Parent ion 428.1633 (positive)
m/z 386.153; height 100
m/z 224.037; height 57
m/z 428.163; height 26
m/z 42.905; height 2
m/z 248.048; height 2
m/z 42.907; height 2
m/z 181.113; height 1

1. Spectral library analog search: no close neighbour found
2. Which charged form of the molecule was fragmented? [M+H]+
3. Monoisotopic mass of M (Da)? 427.1566
4. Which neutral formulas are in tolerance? C19H29ClF3NO2S (+0.1 ppm), C22H25N3O4S (-1.3 ppm), C15H28ClFN5O4P (+2.1 ppm), C28H20F3N (+2.9 ppm), C15H25N9O2S2 (-2.9 ppm); 89 CHNOPSFCl formulas within 5 ppm
5. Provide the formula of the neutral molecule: C22H25N3O4S
6. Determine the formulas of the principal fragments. 386.153 C20H24N3O3S+; 224.037 C10H10NO3S+
7. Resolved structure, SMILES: CC(=O)c1ccc(N2CCN(C(=O)c3cccc(N4CCCS4(=O)=O)c3)CC2)cc1
8. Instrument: Orbitrap ID-X
9. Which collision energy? NCE 20%
